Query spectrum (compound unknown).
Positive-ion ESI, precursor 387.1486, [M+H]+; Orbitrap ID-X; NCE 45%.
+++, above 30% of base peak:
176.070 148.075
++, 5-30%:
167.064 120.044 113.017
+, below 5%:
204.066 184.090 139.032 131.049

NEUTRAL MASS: 386.1413
PRECURSOR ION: C19H23N4O3S+
FRAGMENTS: 184.090 C8H14N3S+; 176.070 C10H10NO2+; 167.064 C8H11N2S+; 148.075 C9H10NO+; 139.032 C6H7N2S+; 120.044 C7H6NO+; 113.017 C4H5N2S+
FORMULA: C19H22N4O3S
RDBE: 11
GROUPS: amide, lactam, benzene ring, piperidine, thiazole
SMILES: CC1Oc2ccccc2N(CC(=O)NC2CCN(c3nccs3)CC2)C1=O
